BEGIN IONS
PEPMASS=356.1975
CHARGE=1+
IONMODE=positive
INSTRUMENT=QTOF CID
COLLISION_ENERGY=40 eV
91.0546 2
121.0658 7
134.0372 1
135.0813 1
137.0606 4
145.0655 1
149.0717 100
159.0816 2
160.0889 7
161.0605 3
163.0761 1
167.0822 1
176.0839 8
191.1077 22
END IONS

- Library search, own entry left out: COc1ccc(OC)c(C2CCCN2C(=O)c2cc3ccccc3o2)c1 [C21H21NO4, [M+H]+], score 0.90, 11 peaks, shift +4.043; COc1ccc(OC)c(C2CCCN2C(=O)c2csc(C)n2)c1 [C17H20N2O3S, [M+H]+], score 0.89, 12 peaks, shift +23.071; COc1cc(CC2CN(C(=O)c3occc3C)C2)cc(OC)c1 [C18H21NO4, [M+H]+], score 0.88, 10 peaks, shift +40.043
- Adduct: [M+H]+
- Determine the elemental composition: C20H25N3O3
- Fragment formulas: 191.1077 C12H15O2+; 160.0889 C9H10N3+; 149.0717 C8H9N2O+
- Library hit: 3-[2-(2,5-dimethoxyphenyl)pyrrolidine-1-carbonyl]-4,5,6,7-tetrahydro-2H-indazole
- Molecular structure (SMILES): COc1ccc(OC)c(C2CCCN2C(=O)c2[nH]nc3c2CCCC3)c1
